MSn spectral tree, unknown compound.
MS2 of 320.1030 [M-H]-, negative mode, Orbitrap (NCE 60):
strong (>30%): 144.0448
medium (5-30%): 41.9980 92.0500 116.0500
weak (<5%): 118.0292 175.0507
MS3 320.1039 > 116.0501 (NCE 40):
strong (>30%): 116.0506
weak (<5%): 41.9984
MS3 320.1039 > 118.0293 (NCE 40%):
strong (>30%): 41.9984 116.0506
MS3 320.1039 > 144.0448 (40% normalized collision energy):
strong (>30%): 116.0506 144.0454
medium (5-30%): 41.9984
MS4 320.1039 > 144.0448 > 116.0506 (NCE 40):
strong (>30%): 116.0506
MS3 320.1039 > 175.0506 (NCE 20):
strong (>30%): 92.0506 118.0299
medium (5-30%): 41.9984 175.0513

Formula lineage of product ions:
C18H14N3O3- -(C10H8N2O3)-> C8H6N-
C18H14N3O3- -(C11H10N2O2)-> C7H4NO-
C18H14N3O3- -(C9H8N2O2)-> C9H6NO- -(CO)-> C8H6N-
C18H14N3O3- -(C9H7NO)-> C9H7N2O2-
What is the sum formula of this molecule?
C18H15N3O3
Connectivity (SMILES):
c1cccc2[nH]c(=O)c(C(=O)Nc3cccc(C(=O)NC)c3)cc12
